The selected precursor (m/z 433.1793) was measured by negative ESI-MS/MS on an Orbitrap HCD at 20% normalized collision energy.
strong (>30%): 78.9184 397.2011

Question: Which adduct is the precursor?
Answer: [M+Cl]-
Question: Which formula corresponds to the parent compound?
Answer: C24H30O5
Question: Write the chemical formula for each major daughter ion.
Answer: 397.2011 C24H29O5-
Question: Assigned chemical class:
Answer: Fatty alcohols
Question: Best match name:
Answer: beraprost
Question: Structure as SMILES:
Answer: CC#CCC(C)C(O)C=CC1C(O)CC2Oc3c(CCCC(=O)O)cccc3C21
